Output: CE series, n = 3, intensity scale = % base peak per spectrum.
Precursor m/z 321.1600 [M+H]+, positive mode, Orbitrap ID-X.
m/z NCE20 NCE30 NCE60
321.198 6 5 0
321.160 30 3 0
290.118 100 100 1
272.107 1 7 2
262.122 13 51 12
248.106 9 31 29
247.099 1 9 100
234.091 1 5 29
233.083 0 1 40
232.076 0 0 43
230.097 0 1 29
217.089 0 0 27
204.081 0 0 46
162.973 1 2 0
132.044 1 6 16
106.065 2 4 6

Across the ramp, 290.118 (C19H16NO2+) is the base peak at the low end and 247.099 (C17H13NO+) at the high end.
FORMULA	C20H20N2O2
SMILES	COc1cccc(-c2[nH]c3ccccc3c2C2CCC(=O)N2C)c1
